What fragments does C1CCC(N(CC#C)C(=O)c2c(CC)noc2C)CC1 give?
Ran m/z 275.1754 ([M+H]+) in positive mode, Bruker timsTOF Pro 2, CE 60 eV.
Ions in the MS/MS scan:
strong (>30%): 68.0138 96.0452 123.0557
medium (5-30%): 67.0298 77.0387 78.0342 80.0502 81.0452 82.0289 82.0655 83.0861 91.0538 92.0497 95.0605 109.0402 110.0606
Collision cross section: 162.9
